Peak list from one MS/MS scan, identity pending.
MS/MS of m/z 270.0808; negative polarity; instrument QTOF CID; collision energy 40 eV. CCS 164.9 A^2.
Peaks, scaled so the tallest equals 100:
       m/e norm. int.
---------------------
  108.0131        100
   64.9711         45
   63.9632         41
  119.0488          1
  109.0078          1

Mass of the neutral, [M-H]- basis: 270.0808 + 1.0073 = 271.0881 Da
Accurate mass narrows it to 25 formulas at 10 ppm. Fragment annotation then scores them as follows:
C12H17NO4S +0.9 ppm, 99%
C9H18FNO5S -3.3 ppm, 99%
C7H18ClN5O2S +4.1 ppm, 99%
Rather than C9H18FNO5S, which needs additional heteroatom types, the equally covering C12H17NO4S is selected (+0.9 ppm, RDBE 5).
Assigned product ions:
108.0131 C2H6NO2S-, loss of C10H10O2
64.9711 HO2S-, loss of C12H15NO2
63.9632 O2S-, loss of C12H16NO2
Structural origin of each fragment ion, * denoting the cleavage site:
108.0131 *S(=O)(=O)N(C)C
Everything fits CC(C)c1ccc(C(=O)O)cc1S(=O)(=O)N(C)C, a C12H17NO4S molecule.
